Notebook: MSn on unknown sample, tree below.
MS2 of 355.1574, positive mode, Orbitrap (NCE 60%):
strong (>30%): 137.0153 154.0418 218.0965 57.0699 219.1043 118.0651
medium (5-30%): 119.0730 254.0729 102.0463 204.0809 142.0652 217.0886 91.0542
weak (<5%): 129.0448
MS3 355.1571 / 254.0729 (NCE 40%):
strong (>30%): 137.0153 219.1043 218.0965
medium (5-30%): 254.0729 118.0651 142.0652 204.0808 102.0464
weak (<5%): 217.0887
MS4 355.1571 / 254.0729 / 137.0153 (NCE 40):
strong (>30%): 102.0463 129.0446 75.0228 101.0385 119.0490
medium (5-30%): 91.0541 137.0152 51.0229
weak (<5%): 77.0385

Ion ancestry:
C21H24ClN2O+, minus C5H11NO gives C16H13ClN+, minus C8H7N gives C8H6Cl+
How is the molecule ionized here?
[M+H]+
Based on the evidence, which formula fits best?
C21H23ClN2O
Can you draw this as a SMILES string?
CC(C)CC(=O)NCC(c1ccccc1Cl)c1c[nH]c2ccccc12
